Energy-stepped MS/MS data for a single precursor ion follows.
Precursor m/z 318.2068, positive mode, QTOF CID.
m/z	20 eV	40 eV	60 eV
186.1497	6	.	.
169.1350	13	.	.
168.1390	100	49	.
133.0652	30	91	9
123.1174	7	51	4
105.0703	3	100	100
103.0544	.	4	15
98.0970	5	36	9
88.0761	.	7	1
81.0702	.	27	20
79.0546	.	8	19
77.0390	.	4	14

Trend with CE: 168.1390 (C10H18NO+) dominant early, 105.0703 (C8H9+) dominant late.
- Which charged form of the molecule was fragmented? [M+H]+
- Which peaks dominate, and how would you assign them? 168.1390 C10H18NO+; 133.0652 C9H9O+; 123.1174 C9H15+; 105.0703 C8H9+; 103.0544 C8H7+; 98.0970 C6H12N+; 81.0702 C6H9+; 79.0546 C6H7+
- Give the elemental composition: C19H27NO3
- In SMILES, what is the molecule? CC1Oc2ccccc2C1NC(=O)C(C)(C)C1CCC(O)CC1
